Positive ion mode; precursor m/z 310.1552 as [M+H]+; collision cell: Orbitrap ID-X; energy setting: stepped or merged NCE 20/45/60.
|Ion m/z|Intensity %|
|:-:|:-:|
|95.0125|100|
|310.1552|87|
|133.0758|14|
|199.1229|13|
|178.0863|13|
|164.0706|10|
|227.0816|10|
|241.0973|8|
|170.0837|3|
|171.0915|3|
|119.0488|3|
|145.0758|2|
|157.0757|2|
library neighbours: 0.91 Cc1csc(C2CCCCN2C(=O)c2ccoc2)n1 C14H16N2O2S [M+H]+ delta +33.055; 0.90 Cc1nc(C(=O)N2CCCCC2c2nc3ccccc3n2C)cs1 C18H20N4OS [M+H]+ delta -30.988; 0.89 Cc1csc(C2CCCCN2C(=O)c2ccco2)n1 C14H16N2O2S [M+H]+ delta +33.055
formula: C18H19N3O2
fragments: 199.1229 C13H15N2+, 178.0863 C10H12NO2+, 171.0915 C11H11N2+, 170.0837 C11H10N2+, 164.0706 C9H10NO2+, 133.0758 C8H9N2+, 95.0125 C5H3O2+
rdbe: 11
smiles: c1(C(=O)N2CCCCC2c2nc3ccccc3n2C)ccco1
